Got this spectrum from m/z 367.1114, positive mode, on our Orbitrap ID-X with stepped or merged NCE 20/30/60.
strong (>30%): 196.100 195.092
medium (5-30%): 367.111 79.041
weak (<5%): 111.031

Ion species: [M+H]+
Enter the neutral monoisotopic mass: 366.1038
What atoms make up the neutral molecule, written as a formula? C20H18N2O3S
What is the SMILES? COc1ccc(S(=O)(=O)Nc2ccccc2C=Cc2ccncc2)cc1
